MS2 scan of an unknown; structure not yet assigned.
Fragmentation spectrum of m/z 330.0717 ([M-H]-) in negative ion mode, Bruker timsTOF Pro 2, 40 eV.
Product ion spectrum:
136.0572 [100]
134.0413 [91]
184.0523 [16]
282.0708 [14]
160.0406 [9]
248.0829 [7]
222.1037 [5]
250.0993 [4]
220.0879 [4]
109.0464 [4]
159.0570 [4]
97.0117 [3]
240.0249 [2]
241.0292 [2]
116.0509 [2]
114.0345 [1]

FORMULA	C16H14FN3O2S
SMILES	O=C(Nc1nc(C2CC2)cs1)C(=O)N1CCc2cccc(F)c21
